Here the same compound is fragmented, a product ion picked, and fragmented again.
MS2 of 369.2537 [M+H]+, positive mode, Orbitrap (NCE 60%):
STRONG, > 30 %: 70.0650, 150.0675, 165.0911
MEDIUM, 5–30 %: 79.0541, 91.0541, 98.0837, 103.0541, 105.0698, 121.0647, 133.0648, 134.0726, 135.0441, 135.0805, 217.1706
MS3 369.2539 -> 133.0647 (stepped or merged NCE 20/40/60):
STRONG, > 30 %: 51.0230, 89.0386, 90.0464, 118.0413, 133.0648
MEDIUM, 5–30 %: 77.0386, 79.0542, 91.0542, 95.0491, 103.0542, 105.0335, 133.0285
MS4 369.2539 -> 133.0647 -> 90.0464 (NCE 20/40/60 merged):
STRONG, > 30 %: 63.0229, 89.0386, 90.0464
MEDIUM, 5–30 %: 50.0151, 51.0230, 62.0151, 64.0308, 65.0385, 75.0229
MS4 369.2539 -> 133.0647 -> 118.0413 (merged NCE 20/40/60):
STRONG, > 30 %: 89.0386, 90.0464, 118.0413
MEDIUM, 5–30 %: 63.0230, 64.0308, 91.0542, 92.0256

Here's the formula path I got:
C23H33N2O2+ -(C14H24N2O)-> C9H9O+ -(C2H3O)-> C7H6+
C23H33N2O2+ -(C14H24N2O)-> C9H9O+ -(CH3)-> C8H6O+
FORMULA	C23H32N2O2
CLASS	Phenylpropylamines
SMILES	COc1ccc(CCN2CCN(CCCc3ccccc3)CC2)cc1OC
NAME	Cutamesine
